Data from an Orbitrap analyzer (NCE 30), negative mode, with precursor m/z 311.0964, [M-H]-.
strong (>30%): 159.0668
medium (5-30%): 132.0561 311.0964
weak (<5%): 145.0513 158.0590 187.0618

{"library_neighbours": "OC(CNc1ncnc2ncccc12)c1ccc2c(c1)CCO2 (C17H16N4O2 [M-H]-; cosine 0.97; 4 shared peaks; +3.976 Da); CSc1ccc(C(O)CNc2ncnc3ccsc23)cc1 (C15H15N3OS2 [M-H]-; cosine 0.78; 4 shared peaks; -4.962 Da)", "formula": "C16H16N4OS", "fragments": "187.0618 C9H7N4O-; 159.0668 C8H7N4-; 145.0513 C7H5N4-; 132.0561 C7H6N3-", "groups": "alcohol, thioether, benzene ring, pyridine, pyrimidine", "smiles": "CSc1ccc(C(O)CNc2ncnc3ncccc23)cc1"}
